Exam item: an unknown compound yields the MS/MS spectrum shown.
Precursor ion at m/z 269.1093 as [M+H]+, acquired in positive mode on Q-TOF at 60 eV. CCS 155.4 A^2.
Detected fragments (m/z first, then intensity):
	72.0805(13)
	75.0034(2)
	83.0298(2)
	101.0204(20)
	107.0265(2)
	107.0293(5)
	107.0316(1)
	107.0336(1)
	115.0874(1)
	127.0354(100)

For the [M+H]+ case the neutral comes to 269.1093 - 1.0073 = 268.1020 Da.
formula_candidates=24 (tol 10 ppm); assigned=C13H14F2N2O2; error=-1.2 ppm; rdbe=7
Fragment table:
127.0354 C7H5F2+, loss of C6H10N2O2
107.0293 C7H4F+, loss of C6H11FN2O2
101.0204 C5H3F2+, loss of C8H12N2O2
72.0805 C4H10N+, loss of C9H5F2NO2
Cleaved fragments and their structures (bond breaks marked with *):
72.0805 *NCC(=C)C
The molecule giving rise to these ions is C(=O)(NCC(=C)C)NC1COc2cc(F)cc(F)c21 (C13H14F2N2O2).
Stereochemistry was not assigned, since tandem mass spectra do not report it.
